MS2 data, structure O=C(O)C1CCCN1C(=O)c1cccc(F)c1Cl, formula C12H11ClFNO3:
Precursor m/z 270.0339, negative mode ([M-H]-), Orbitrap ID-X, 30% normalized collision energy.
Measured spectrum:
strong (> 30 %): [128.991 [C6H3ClF-]]
medium (5–30 %): [41.998 [CNO-] 161.040 [C10H6FO-] 162.035 170.060 [C11H8NO-] 190.067 [C11H9FNO-] 270.033 [C12H10ClFNO3-]]
weak (≤ 5 %): [135.061]
